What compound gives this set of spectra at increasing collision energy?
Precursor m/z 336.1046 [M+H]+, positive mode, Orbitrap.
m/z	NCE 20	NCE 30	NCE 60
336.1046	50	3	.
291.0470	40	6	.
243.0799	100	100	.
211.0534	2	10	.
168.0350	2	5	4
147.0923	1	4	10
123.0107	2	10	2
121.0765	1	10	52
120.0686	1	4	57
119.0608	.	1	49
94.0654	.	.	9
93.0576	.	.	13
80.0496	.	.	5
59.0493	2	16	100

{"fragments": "291.0470 C10H15N2O4S2+, 93.0576 C6H7N+, 59.0493 C3H7O+", "formula": "C12H21N3O4S2", "smiles": "CN=S(=O)(c1ccc(NS(=O)(=O)CCOC)cc1)N(C)C"}
